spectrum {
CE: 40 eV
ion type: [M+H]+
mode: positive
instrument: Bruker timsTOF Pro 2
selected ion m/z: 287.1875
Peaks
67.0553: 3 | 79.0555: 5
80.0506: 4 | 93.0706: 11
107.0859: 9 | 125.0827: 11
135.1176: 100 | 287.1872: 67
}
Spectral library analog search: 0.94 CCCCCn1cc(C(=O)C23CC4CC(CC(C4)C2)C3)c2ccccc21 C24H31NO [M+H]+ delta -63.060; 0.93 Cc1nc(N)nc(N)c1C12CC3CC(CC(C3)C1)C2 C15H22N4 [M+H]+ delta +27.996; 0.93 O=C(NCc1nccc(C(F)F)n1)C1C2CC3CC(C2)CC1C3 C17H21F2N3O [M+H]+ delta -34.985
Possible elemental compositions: C14H27N2O2P (-2.8 ppm), C16H22N4O (+3.0 ppm), C15H27ClN2O (-3.4 ppm), C16H30S2 (+4.6 ppm); 11 CHNOPSFCl formulas within 10 ppm
Candidate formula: C16H22N4O
Main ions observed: 135.1176 C10H15+, 125.0827 C5H9N4+, 93.0706 C7H9+
What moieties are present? amide
Give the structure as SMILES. c1nnn2c1CN(C(=O)C1C3CC4CC(C3)CC1C4)CC2
Q: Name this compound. 5-(adamantane-2-carbonyl)-4H,5H,6H,7H-[1,2,3]triazolo[1,5-a]pyrazine
